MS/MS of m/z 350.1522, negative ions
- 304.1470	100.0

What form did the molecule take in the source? [M+HCOO]-. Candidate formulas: C16H20FN3O2 (+0.1 ppm), C17H24NO2P (-1.5 ppm), C18H24ClNO (-2.1 ppm); 12 CHNOPSFCl formulas within 5 ppm. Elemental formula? C16H20FN3O2. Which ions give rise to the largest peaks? 304.1470 C16H19FN3O2-. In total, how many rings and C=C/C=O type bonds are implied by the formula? 8. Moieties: amide; tertiary amine; benzene ring; indole; morpholine; aryl fluoride. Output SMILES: O=C(NCCCN1CCOCC1)c1cc2cc(F)ccc2[nH]1. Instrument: Orbitrap ID-X. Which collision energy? NCE 15.
